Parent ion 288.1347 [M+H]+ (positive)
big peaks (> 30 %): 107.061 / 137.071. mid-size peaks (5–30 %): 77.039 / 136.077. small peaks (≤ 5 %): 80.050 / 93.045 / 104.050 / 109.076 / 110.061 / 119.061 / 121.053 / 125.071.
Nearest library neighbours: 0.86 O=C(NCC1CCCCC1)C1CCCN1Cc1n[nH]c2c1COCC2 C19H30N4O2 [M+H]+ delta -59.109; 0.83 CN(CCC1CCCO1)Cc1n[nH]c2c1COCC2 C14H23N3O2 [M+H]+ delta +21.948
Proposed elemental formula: C15H17N3O3
Annotated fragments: 137.071 C7H9N2O+, 136.077 C8H10NO+, 107.061 C6H7N2+, 80.050 C5H6N+, 77.039 C6H5+
Structure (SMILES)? COc1ccc(NC(=O)Cn2cc3c(n2)CCOC3)cc1
Instrument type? Bruker timsTOF Pro 2
Which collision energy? 40 eV
Collision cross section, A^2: 170.8
